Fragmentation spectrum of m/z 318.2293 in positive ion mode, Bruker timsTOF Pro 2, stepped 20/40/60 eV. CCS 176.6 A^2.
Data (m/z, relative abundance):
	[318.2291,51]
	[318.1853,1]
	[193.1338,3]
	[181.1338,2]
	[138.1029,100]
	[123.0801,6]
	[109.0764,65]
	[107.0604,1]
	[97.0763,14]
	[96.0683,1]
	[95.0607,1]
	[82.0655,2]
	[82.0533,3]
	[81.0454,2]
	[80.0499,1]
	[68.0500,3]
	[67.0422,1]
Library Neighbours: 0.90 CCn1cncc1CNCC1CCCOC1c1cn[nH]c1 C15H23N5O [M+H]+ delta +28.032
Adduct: [M+H]+
Formula: C17H27N5O
Precursor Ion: C17H28N5O+
Fragments: 138.1029 C7H12N3+; 123.0801 C8H11O+; 109.0764 C6H9N2+; 97.0763 C5H9N2+
Smiles: CCn1nccc1C1OCCCC1CNCCc1cn(C)cn1
Name: {[(2R,3S)-2-(1-ethyl-1H-pyrazol-5-yl)oxan-3-yl]methyl}[2-(1-methyl-1H-imidazol-4-yl)ethyl]amine
